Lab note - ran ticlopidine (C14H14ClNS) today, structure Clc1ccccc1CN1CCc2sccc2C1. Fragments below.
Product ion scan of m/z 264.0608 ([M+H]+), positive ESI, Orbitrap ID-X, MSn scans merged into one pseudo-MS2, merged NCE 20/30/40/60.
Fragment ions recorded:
Intense (30-100%):
125.0152 [C7H6Cl+] 154.0417 [C8H9ClN+]
Moderate (5-30%):
63.0228 72.9838 89.0384 [C7H5+] 90.0463 [C7H6+] 98.9995 264.0605 [C14H15ClNS+]
Faint (0-5%):
62.0150 65.0385
